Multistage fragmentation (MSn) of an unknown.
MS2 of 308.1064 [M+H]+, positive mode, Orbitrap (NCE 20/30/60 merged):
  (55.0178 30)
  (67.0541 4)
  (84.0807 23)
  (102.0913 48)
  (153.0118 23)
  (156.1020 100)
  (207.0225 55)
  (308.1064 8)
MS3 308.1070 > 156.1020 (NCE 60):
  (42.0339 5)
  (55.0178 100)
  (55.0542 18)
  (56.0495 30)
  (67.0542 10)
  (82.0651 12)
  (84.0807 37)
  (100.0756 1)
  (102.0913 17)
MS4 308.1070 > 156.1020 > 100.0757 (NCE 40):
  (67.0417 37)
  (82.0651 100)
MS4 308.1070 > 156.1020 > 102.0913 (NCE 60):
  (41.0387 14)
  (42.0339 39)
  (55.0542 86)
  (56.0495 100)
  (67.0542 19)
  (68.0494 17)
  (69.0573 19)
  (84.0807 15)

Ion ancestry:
C14H18N3O3S+ -(C6H4N2OS)-> C8H14NO2+ -(C3H4O)-> C5H10NO+
C14H18N3O3S+ -(C6H4N2OS)-> C8H14NO2+ -(C3H2O)-> C5H12NO+
- Identify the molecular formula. C14H17N3O3S
- SMILES: O=C(CCn1cnc2sccc2c1=O)N1CCC(CO)C1
